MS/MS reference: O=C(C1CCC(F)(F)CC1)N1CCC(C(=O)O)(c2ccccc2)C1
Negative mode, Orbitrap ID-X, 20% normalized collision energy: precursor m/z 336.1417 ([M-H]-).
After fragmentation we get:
INTENSE, above 30% of base peak: 272.145 [C17H19FNO-],292.151 [C17H20F2NO-]. MODERATE, 5-30%: 252.139 [C17H18NO-]. FAINT, below 5%: 142.067 [C10H8N-].
